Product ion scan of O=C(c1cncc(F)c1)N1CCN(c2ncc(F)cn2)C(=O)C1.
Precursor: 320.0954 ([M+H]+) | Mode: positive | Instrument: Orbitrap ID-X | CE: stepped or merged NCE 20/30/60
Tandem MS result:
peakList = {96.0241: (22, "C5H3FN+"), 114.0347: 22, 124.0190: (66, "C6H3FNO+"), 140.0617: (16, "C6H7FN3+"), 167.0614: (100, "C8H8FN2O+"), 263.0738: (3, "C12H9F2N4O+"), 292.1004: (8, "C13H12F2N5O+"), 320.0949: (38, "C14H12F2N5O2+")}
